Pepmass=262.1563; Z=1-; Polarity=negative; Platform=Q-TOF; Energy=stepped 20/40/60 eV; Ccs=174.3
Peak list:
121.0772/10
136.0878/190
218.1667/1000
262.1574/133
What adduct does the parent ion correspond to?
[M-H]-
Formula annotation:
C14H21N3O2
Q: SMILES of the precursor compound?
CC(C)c1nccc(N2CCCCC2CC(=O)O)n1
